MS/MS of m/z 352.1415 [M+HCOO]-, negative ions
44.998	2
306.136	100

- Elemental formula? C17H17N5O
- MS2 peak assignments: 306.136 C17H16N5O-
- Structure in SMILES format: O=C(Nc1cccc(-c2ccc3nncn3n2)c1)C1CCCC1
- Instrument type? Orbitrap ID-X
- Collision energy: NCE 20
